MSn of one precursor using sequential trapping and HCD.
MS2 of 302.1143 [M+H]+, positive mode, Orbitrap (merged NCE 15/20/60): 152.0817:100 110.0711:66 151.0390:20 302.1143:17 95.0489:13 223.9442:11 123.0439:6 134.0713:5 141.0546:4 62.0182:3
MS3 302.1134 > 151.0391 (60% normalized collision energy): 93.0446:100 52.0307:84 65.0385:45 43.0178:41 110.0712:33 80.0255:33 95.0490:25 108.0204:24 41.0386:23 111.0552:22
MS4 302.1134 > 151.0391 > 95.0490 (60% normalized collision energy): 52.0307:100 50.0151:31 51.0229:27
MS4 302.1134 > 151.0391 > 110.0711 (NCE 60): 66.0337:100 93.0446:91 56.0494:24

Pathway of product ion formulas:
C15H16N3O4+ -(C7H9N3O)-> C8H7O3+ -(C2O2)-> C6H7O+
FORMULA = C15H15N3O4
SMILES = COc1ccc(Oc2ncccc2NC(C)=O)c(C(N)=O)c1
